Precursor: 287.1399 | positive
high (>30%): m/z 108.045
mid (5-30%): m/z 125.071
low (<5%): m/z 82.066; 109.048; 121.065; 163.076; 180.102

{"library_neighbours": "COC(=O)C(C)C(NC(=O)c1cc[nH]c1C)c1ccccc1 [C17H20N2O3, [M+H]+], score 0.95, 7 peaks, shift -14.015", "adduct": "[M+H]+", "formula": "C16H18N2O3", "groups": "ester; amide; methoxy; benzene ring", "smiles": "COC(=O)CC(NC(=O)c1c[nH]cc1C)c1ccccc1", "instrument": "Bruker timsTOF Pro 2", "collision_energy": "20 eV", "ccs": "166.6"}
